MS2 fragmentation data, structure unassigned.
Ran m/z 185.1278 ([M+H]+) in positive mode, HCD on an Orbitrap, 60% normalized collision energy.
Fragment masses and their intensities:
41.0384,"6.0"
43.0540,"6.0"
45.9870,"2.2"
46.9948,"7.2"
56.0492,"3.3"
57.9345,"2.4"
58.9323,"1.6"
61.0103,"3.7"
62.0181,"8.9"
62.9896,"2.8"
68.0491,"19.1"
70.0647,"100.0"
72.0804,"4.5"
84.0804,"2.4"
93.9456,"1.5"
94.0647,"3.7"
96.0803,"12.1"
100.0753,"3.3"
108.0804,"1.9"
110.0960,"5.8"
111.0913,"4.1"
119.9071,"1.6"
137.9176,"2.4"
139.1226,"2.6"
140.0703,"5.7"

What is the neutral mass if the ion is [M+H]+? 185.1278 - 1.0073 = 184.1205 Da.
With 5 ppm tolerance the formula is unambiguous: C9H16N2O2 (-3.6 ppm, RDBE 3).
Fragment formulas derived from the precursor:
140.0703 C7H10NO2+, loss of C2H7N
111.0913 C6H11N2+, loss of C3H6O2
110.0960 C7H12N+, loss of glycine (C2H5NO2)
96.0803 C6H10N+, loss of C3H7NO2
72.0804 C4H10N+, loss of C5H7NO2
70.0647 C4H8N+, loss of C5H9NO2; pyrrolinium (proline/pyrrolidine immonium)
68.0491 C4H6N+, loss of C5H11NO2
43.0540 C3H7+, loss of C6H10N2O2
41.0384 C3H5+, loss of C6H12N2O2
Structural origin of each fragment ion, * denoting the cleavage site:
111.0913 *CCN(*)C1CCNC1
72.0804 *C1CCNC1
70.0647 *C1CCNC1
68.0491 *C1CCNC1
What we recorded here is 1-(pyrrolidin-3-yl)pyrrolidine-2-carboxylic acid, with formula C9H16N2O2 and SMILES O=C(O)C1CCCN1C1CCNC1.
